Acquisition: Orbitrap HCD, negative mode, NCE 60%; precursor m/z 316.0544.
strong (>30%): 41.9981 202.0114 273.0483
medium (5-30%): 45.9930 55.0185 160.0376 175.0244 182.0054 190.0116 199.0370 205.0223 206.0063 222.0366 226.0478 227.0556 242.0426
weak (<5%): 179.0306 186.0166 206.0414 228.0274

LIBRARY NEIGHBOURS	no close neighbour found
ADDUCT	[M-H]-
NEUTRAL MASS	317.0623
FORMULA	C12H10F3N3O4
PRECURSOR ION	C12H9F3N3O4-
FRAGMENTS	273.0483 C11H8F3N2O3-; 242.0426 C11H7F3NO2-; 227.0556 C11H8F3NO-; 226.0478 C11H7F3NO-; 190.0116 C7H3F3NO2-; 55.0185 C3H3O-; 45.9930 NO2-; 41.9981 CNO-
SMILES	CC1(C)NC(=O)N(c2ccc([N+](=O)[O-])c(C(F)(F)F)c2)C1=O
NAME	nilutamide
